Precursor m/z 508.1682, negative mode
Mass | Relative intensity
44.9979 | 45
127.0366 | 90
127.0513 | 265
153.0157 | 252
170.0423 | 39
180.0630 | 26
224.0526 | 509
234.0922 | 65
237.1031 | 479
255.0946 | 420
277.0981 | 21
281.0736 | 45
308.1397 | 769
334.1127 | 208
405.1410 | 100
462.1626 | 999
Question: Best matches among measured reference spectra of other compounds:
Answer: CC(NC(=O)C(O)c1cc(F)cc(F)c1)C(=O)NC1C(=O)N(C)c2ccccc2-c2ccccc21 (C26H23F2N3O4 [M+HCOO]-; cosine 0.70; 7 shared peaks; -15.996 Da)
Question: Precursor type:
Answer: [M+HCOO]-
Question: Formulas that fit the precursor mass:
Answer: C26H23F2N3O3 (-1.6 ppm), C15H25F4N5O7 (+2.1 ppm), C26H26ClF4N (+2.2 ppm), C18H31Cl2N7OS (+2.6 ppm), C21H27ClFN7S (-4.6 ppm); 115 CHNOPSFCl formulas within 5 ppm
Question: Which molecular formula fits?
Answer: C26H23F2N3O3
Question: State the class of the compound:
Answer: Carboxylic acids and derivatives / Amino acids, peptides, and analogues
Question: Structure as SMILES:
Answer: c1(F)cc(F)cc(CC(=O)NC(C)C(=O)NC2C(=O)N(C)c3ccccc3-c3ccccc32)c1
Question: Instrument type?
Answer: Orbitrap ID-X
Question: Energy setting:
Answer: NCE 20
